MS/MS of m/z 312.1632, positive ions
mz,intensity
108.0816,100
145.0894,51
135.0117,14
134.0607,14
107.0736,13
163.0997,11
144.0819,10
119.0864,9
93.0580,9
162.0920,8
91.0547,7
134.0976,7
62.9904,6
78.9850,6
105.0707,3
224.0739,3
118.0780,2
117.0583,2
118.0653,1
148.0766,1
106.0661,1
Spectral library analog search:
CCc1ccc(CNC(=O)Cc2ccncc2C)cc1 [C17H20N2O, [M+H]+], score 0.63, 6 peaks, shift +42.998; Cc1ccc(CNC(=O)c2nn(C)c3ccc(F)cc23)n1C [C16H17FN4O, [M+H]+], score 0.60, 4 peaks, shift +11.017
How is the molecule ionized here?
[M+H]+
Formulas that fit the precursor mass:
C9H25N7OS2 (-0.9 ppm), C16H25NO3S (+1.3 ppm), C12H24F2N3O2P (-4.8 ppm); 25 CHNOPSFCl formulas within 10 ppm
Give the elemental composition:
C16H25NO3S
Identify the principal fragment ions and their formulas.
163.0997 C10H13NO+; 145.0894 C10H11N+; 144.0819 C10H10N+; 135.0117 C4H7O3S+; 134.0607 C8H8NO+; 108.0816 C7H10N+; 107.0736 C7H9N+; 93.0580 C6H7N+
Which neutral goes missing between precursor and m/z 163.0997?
C6H13O2S
Functional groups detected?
amide, sulfone, benzene ring
2D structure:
CCC(CC)N(C(=O)C(C)S(C)(=O)=O)c1cccc(C)c1
Instrument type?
Bruker timsTOF Pro 2
Collision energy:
40 eV
CCS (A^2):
169.2
